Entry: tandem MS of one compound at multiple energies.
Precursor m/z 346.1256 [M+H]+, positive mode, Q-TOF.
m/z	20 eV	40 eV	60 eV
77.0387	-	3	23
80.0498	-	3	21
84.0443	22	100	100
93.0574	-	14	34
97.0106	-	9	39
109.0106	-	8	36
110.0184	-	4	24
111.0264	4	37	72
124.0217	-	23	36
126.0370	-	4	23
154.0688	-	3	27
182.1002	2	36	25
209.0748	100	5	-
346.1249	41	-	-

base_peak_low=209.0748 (C10H13N2OS+); base_peak_high=84.0443 (C4H6NO+)
Question: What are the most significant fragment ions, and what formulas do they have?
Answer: 209.0748 C10H13N2OS+; 126.0370 C6H8NS+; 124.0217 C6H6NS+; 111.0264 C6H7S+; 110.0184 C6H6S+; 109.0106 C6H5S+; 97.0106 C5H5S+; 84.0443 C4H6NO+
Question: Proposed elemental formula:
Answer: C14H23N3O3S2
Question: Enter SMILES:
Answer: CCN(CC)S(=O)(=O)c1ccc(CCNC(=O)N2CCC2)s1
